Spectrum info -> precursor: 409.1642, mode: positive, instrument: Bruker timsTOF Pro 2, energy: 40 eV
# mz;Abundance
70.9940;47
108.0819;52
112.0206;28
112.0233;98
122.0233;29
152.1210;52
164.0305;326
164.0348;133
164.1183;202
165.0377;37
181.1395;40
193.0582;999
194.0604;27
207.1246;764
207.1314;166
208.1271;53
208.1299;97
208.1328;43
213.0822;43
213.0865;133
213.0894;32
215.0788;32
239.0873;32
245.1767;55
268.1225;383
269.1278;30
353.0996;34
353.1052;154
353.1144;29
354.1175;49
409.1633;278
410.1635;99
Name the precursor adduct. [M+Na]+. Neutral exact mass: 386.1754. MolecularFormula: C20H23FN4O3. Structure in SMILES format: n1ccn(-c2ccc(F)cc2)c1C1N(C(=O)CN2CCOCC2=O)CC1(C)C.
